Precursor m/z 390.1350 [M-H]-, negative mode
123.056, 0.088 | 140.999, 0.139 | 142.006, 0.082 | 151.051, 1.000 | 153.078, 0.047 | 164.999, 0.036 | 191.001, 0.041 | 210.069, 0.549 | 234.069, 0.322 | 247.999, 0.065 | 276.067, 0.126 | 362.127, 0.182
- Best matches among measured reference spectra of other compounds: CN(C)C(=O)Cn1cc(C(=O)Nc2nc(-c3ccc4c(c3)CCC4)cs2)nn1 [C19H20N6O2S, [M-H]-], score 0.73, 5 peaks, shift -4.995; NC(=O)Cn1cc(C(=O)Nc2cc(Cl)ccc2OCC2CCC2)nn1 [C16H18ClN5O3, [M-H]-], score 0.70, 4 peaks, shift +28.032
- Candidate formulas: C24H25NS2 (-1.4 ppm), C18H22ClN5O3 (+3.0 ppm), C18H25Cl2F2N3 (+7.5 ppm); 117 CHNOPSFCl formulas within 10 ppm
- Empirical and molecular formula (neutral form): C18H22ClN5O3
- Annotated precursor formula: C18H21ClN5O3-
- Fragment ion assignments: 210.069 C11H13ClNO-; 153.078 C6H9N4O-; 142.006 C6H5ClNO-
- What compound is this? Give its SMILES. O=C(Nc1cc(Cl)ccc1OCC1CCC1)c1cn(CC(=O)N(C)C)nn1
- Instrument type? Bruker timsTOF Pro 2
- Energy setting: 20 eV
- Collision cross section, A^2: 198.6
